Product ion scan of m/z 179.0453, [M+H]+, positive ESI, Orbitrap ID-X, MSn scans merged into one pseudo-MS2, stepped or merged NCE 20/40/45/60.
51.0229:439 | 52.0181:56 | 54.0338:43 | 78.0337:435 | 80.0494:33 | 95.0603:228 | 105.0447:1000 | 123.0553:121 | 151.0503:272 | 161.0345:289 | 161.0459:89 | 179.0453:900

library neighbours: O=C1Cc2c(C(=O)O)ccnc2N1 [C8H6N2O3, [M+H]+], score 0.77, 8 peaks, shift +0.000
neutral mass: 178.0378
candidate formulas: C8H6N2O3 (+1.0 ppm), C6H8F2N2S (+2.2 ppm)
formula: C8H6N2O3
precursor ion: C8H7N2O3+
fragments: 161.0345 C8H5N2O2+, 151.0503 C7H7N2O2+, 105.0447 C6H5N2+
smiles: O=C(O)c1cccc2[nH]c(=O)[nH]c12
